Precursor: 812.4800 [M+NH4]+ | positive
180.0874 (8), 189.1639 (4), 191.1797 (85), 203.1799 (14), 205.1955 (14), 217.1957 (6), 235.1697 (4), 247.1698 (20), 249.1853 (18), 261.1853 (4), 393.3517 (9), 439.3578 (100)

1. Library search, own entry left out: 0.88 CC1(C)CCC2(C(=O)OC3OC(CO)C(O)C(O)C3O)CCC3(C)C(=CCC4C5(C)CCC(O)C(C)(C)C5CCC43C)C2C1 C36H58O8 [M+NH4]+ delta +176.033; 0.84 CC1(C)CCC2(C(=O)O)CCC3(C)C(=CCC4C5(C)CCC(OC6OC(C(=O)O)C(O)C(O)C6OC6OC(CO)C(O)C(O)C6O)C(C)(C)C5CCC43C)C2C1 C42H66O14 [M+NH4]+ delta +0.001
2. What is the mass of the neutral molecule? 794.4453
3. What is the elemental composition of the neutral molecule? C42H66O14
4. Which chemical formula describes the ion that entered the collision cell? C42H70NO14+
5. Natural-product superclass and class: Terpenoids / Triterpenoids / Oleanane triterpenoids
6. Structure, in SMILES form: CC1(C)CCC2(C(=O)OC3OC(CO)C(O)C(O)C3O)CCC3(C)C(=CCC4C5(C)CCC(OC6OC(C(=O)O)C(O)C(O)C6O)C(C)(C)C5CCC43C)C2C1
7. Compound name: Wedelin
8. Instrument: Orbitrap ID-X
9. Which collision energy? 20% (normalized)
